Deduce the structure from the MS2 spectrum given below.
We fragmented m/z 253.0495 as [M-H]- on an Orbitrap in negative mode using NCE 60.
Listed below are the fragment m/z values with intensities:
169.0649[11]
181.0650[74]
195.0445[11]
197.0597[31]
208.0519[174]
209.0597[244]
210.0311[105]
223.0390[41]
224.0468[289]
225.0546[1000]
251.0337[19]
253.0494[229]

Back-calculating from [M-H]-, 253.0495 + 1.0073 yields a neutral mass of 254.0568 Da.
For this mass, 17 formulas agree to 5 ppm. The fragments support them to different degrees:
C7H11F5O4 -3.8 ppm, 94%
C15H10O4 -4.5 ppm, 100%
C6H12FN4O4P -4.9 ppm, 100%
Fragment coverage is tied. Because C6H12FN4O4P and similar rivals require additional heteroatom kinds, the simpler C15H10O4 is chosen (-4.5 ppm; RDBE 11).
So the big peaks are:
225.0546 C14H9O3-, loss of carbon monoxide (CO)
224.0468 C14H8O3-, loss of CHO
223.0390 C14H7O3-, loss of formaldehyde (CH2O)
210.0311 C13H6O3-, loss of C2H3O
209.0597 C14H9O2-, loss of CO2
208.0519 C14H8O2-, loss of CHO2
197.0597 C13H9O2-, loss of C2O2
181.0650 C13H9O-, loss of C2O3
The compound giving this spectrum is Rubiadin, C15H10O4, SMILES c1cccc2c1C(=O)c1cc(O)c(C)c(O)c1C2=O.
Biological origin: Morinda citrifolia, Rubia tinctorum, Rubia cordifolia, Morinda elliptica and others
